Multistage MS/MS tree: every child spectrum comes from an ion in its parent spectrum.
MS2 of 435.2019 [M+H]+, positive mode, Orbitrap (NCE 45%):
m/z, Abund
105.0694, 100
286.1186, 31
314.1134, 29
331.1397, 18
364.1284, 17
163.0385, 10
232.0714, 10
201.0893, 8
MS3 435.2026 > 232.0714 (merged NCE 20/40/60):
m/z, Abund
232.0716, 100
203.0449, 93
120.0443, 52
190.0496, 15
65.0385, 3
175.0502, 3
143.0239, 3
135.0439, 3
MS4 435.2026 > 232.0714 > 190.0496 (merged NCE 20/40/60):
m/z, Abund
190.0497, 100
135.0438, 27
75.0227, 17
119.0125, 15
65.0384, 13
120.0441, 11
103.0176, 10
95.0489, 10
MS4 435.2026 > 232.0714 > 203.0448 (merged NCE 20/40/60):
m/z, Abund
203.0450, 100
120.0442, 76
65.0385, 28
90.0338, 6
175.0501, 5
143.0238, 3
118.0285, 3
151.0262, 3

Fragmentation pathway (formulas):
C24H27N4O4+ -(C13H17NO)-> C11H10N3O3+ -(CH2N2)-> C10H8NO3+
C24H27N4O4+ -(C13H17NO)-> C11H10N3O3+ -(CH3N)-> C10H7N2O3+
Formula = C24H26N4O4
Smiles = COC(=O)c1ccc2c(=O)n(CCc3ccccc3)c(N3CCC(C(N)=O)CC3)nc2c1
Name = METHYL 2-(4-CARBAMOYLPIPERIDIN-1-YL)-4-OXO-3-(2-PHENYLETHYL)-3,4-DIHYDROQUINAZOLINE-7-CARBOXYLATE
